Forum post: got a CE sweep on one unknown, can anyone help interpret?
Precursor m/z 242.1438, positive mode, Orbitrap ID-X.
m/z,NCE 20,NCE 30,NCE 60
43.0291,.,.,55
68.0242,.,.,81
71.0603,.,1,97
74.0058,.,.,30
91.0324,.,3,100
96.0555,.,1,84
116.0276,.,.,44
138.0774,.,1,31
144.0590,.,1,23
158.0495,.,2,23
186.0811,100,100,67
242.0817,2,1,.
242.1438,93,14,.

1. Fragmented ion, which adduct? [M+H]+
2. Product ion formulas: 186.0811 C6H12N5S+, 158.0495 C4H8N5S+, 138.0774 C5H8N5+
3. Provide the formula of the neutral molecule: C10H19N5S
4. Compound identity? Terbutryn
5. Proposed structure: c1(SC)nc(NCC)nc(NC(C)(C)C)n1
